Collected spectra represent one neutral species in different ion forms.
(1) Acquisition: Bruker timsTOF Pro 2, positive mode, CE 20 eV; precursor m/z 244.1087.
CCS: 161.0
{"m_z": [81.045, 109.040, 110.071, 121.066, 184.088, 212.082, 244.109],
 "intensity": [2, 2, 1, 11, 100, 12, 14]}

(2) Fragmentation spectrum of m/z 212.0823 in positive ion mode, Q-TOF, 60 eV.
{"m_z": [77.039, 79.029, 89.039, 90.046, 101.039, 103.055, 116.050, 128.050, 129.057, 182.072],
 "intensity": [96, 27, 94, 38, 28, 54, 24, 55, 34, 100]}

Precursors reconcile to 243.1014 from 244.1087 as [M+H]+; 243.1012 from 212.0823 as [M+H-CH3OH]+.
Question: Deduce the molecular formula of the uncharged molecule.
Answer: C13H13N3O2
Question: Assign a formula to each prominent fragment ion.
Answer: from the [M+H]+ precursor, 212.082 C12H10N3O+, 184.088 C11H10N3+, 121.066 C8H9O+
Question: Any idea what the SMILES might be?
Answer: c1cnc(NC(=O)C(OC)c2ccccc2)cn1
